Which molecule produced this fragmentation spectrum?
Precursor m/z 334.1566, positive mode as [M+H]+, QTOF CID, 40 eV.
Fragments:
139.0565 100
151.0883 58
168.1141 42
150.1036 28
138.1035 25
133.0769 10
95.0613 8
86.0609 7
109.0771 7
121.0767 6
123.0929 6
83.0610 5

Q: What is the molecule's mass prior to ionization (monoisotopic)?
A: 333.1489
Q: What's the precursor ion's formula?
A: C17H21FN3O3+
Q: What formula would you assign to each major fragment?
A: 139.0565 C8H8FO+; 86.0609 C4H8NO+; 83.0610 C4H7N2+
Q: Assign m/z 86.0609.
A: C4H8NO+
Q: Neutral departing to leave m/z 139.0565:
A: C9H13N3O2
Q: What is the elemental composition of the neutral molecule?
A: C17H20FN3O3
Q: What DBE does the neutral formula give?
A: 9
Q: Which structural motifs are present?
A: amide; methoxy; benzene ring; pyrazole; aryl fluoride
Q: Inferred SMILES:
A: COc1ccc(CC(=O)NC2CCOC2c2ccnn2C)cc1F
